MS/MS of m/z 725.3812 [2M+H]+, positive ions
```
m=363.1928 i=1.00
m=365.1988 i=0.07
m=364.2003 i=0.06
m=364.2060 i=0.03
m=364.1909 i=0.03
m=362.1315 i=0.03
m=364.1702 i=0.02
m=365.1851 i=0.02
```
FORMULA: C20H22N6O
PRECURSOR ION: C40H45N12O2+
FRAGMENTS: 363.1928 C20H23N6O+
INSTRUMENT: Bruker timsTOF Pro 2
COLLISION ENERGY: 40 eV
CCS: 254.7
